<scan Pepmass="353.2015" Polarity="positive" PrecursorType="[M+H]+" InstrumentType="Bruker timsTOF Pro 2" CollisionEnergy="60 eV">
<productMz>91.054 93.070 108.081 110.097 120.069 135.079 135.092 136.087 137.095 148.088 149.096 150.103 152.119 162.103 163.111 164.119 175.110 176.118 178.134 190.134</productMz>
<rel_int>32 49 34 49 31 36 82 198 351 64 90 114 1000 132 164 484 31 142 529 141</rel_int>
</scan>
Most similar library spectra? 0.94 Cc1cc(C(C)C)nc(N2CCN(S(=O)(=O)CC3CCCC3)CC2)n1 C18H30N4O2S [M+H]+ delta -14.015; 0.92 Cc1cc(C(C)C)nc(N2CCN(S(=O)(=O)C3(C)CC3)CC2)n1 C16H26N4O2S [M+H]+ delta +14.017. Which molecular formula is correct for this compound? C17H28N4O2S. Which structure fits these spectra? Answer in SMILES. Cc1cc(C(C)C)nc(N2CCN(S(=O)(=O)CCC3CC3)CC2)n1.
